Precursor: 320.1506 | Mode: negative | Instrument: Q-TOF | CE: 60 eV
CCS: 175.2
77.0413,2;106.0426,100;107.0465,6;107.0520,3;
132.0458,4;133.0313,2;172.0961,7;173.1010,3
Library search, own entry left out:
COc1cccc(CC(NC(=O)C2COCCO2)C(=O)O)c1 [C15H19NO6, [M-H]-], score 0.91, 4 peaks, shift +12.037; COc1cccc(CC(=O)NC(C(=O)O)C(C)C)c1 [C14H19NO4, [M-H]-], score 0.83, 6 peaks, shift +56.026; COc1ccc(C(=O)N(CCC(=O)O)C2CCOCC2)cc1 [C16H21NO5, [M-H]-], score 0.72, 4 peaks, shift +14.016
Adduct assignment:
[M-H]-
exact_mass_neutral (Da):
321.1576
Formula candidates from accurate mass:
C17H23NO5 (+0.8 ppm), C18H27NS2 (-1.9 ppm), C10H20F5N5O (-2.9 ppm), C11H24N5O4P (+4.0 ppm), C16H24N3O2P (-8.5 ppm); 28 CHNOPSFCl formulas within 10 ppm
From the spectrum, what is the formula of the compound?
C17H23NO5
Canonical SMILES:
COc1ccccc1CC(=O)NCC(C(=O)O)C1CCOCC1
Which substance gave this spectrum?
3-[2-(2-methoxyphenyl)acetamido]-2-(oxan-4-yl)propanoic acid
